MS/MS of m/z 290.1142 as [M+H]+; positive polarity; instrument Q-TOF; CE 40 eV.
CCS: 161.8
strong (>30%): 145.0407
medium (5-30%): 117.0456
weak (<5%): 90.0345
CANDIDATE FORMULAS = C14H15N3O4 (+2.3 ppm), C15H11N7 (-2.3 ppm), C10H19F3NO3P (+5.0 ppm), C9H21FNO6P (-7.4 ppm); 33 CHNOPSFCl formulas within 10 ppm
FORMULA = C14H15N3O4
SMILES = O=C(O)CC1CN(C(=O)c2cnn3ccccc23)CCO1
